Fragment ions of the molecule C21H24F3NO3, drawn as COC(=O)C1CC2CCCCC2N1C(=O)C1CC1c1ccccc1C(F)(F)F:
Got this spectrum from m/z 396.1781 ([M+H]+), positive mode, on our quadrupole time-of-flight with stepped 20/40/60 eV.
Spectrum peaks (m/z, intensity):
(396.1792 86), (376.1718 4), (364.1530 8), (336.1576 64), (223.0479 6), (213.0529 51), (195.0426 28), (193.0467 92), (185.0581 9), (184.1340 58), (173.0410 10), (165.0518 27), (164.0441 6), (145.0458 15), (144.0579 39), (127.0553 6), (124.1130 100), (116.0628 7), (88.0397 12), (81.0703 8)
CCS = 185.6
